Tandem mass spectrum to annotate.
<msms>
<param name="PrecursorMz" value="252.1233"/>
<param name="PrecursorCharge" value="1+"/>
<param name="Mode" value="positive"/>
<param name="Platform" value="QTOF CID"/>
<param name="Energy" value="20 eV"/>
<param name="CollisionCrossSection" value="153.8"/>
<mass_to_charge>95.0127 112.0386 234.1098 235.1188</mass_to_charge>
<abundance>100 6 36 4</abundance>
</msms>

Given [M+H]+, one obtains M = 252.1233 - 1.0073 = 251.1160 Da.
Neutral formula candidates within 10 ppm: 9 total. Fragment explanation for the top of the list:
C13H17NO4 +1.1 ppm, 100%
C7H18N5O3P +5.2 ppm, 32%
C11H14FN5O -8.8 ppm, 75%
m/z 234.1098 -> C13H16NO3+ (from C13H17NO4); no match within C11H14FN5O.
Chosen: C13H17NO4. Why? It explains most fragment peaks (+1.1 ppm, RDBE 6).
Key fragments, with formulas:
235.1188 C13H17NO3+, loss of HO
234.1098 C13H16NO3+, loss of water (H2O)
112.0386 C5H6NO2+, loss of C8H12O2
95.0127 C5H3O2+, loss of C8H15NO2
Product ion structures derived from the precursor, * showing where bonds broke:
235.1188 *C(=O)CC1CCCCC1NC(=O)c1ccco1
234.1098 *C(=O)CC1CCCCC1NC(=O)c1ccco1
112.0386 *NC(=O)c1ccco1
95.0127 *C(=O)c1ccco1
So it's O=C(O)CC1CCCCC1NC(=O)c1ccco1, which fits C13H17NO4.
Heads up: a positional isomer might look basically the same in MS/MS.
